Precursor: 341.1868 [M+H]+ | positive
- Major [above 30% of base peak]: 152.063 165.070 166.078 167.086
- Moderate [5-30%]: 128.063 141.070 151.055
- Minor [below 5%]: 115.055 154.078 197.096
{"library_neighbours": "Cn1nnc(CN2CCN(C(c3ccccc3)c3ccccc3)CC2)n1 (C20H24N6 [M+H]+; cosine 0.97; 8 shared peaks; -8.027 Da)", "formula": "C20H24N2O3", "rdbe": "10", "smiles": "COc1cc(-c2ccccc2)ccc1CN1CC(OC)CC1C(N)=O", "instrument": "Bruker timsTOF Pro 2", "collision_energy": "60 eV", "ccs": "183.5"}
